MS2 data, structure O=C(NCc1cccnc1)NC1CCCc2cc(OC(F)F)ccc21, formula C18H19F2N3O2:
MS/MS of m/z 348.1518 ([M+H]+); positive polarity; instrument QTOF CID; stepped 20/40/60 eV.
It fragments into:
92.050   9.6 = C6H6N+, 93.057   28.3 = C6H7N+, 128.062   11.1, 129.070   14.9 = C10H9+, 135.056   100.0 = C7H7N2O+, 146.097   14.7 = C10H12N+, 197.078   11.7 = C11H11F2O+, 220.112   8.8, 263.118   10.3 = C17H15N2O+, 280.144   16.2 = C17H18N3O+, 328.146   44.5 = C18H19FN3O2+, 348.153   92.3 = C18H20F2N3O2+
Collision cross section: 171.2
